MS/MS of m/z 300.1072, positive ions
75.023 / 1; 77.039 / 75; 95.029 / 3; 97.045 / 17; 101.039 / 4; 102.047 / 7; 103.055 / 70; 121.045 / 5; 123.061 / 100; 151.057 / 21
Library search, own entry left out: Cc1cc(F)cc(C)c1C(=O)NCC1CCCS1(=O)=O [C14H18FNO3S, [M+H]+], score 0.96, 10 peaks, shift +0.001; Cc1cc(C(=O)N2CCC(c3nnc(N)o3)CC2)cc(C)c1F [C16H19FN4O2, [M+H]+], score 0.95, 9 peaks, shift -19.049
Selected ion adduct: [M+H]+
Molecular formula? C14H18FNO3S
The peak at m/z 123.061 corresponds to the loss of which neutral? C6H11NO3S
Structure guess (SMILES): Cc1cc(C(=O)NCC2(S(C)(=O)=O)CC2)cc(C)c1F
What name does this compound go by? 4-fluoro-N-[(1-methanesulfonylcyclopropyl)methyl]-3,5-dimethylbenzamide
MS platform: Bruker timsTOF Pro 2
Collision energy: 60 eV
Collision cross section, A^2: 169.7
